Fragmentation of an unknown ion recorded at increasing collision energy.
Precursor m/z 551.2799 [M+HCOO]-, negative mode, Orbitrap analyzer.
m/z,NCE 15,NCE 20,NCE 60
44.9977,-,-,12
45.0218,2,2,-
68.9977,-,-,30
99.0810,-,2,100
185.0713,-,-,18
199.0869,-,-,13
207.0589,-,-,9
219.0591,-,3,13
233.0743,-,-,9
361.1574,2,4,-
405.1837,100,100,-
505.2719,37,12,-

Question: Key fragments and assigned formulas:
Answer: 505.2719 C27H41N2O5S-
Question: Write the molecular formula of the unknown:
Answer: C27H42N2O5S
Question: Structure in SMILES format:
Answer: CC(=Cc1csc(C)n1)C1CC2OC2(C)CCCC(C)C(O)C(C)C(=O)C(C)(C)C(O)CC(=O)N1
Question: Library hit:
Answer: Ixabepilone
